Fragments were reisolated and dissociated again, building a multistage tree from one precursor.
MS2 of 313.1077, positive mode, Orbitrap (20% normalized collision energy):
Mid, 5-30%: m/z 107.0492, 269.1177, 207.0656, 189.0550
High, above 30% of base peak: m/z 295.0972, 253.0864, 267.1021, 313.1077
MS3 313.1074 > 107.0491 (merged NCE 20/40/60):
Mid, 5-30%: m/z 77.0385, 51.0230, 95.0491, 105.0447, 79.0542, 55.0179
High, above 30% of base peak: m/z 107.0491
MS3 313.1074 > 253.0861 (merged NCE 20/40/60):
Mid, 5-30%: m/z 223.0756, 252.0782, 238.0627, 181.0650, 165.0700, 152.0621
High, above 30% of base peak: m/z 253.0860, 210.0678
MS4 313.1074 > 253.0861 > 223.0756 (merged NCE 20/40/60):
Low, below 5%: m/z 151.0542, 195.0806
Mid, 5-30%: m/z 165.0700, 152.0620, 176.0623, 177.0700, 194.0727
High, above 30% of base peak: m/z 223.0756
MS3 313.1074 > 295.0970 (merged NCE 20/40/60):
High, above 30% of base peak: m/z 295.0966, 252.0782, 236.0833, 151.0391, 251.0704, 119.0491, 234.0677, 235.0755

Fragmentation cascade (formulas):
C18H17O5+ -(C11H10O4)-> C7H7O+
C18H17O5+ -(C2H4O2)-> C16H13O3+ -(CH2O)-> C15H11O2+
C18H17O5+ -(H2O)-> C18H15O4+
adduct: [M+H]+
formula: C18H16O5
class: Methoxyphenols
name: Puerol B
smiles: COc1ccc(C2=CC(=O)OC2Cc2ccc(O)cc2)c(O)c1
